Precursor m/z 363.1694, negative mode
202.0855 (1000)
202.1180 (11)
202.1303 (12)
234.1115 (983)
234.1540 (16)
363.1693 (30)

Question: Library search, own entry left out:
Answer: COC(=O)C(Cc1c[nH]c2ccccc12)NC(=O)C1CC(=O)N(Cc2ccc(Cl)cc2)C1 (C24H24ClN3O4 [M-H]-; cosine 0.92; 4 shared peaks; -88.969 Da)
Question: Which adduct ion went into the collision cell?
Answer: [M-H]-
Question: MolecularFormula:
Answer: C22H24N2O3
Question: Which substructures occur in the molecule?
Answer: ester; amide; methoxy; benzene ring; indole
Question: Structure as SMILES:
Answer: COC(=O)C(Cc1c[nH]c2ccccc12)NC(=O)c1c(C)cc(C)cc1C
Question: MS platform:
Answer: Orbitrap ID-X
Question: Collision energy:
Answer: NCE 20
